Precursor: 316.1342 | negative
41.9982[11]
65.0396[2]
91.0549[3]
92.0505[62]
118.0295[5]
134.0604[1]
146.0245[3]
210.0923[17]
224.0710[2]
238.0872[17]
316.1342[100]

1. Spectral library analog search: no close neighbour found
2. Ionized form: [M-H]-
3. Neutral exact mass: 317.1416
4. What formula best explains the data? C21H19NO2
5. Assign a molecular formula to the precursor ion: C21H18NO2-
6. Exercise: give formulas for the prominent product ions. 238.0872 C15H12NO2-, 210.0923 C14H12NO-, 118.0295 C7H4NO-, 92.0505 C6H6N-, 41.9982 CNO-
7. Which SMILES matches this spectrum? Cc1ccc(C(=O)Nc2cccc(C(O)c3ccccc3)c2)cc1
8. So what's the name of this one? N-{3-[hydroxy(phenyl)methyl]phenyl}-4-methylbenzamide
9. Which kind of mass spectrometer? Orbitrap ID-X, MSn scans merged into one pseudo-MS2
10. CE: NCE 20/40/45/60 merged
